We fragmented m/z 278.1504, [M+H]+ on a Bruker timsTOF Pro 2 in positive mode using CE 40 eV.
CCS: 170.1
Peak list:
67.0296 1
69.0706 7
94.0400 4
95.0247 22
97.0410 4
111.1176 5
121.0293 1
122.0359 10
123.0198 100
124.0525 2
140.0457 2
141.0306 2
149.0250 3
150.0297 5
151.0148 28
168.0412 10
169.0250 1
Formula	C14H19N3O3
Smiles	CC(NC(=O)c1cnc(C(=O)O)cn1)C1CCCCC1
